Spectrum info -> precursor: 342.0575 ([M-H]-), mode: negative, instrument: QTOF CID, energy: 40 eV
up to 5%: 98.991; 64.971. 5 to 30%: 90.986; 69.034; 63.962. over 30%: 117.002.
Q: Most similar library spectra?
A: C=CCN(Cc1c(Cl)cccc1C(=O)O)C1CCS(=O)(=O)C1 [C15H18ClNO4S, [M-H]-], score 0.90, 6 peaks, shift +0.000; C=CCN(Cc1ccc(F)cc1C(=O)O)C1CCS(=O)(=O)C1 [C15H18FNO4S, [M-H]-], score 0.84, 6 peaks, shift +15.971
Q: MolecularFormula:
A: C15H18ClNO4S
Q: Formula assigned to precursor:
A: C15H17ClNO4S-
Q: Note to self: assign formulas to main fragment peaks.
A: 117.002 C4H5O2S-, 90.986 C2H3O2S-, 63.962 O2S-
Q: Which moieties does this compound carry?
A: carboxylic acid, sulfone, tertiary amine, benzene ring, aryl chloride
Q: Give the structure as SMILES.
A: O=C(O)c1cccc(Cl)c1CN(C1CC1)C1CCS(=O)(=O)C1
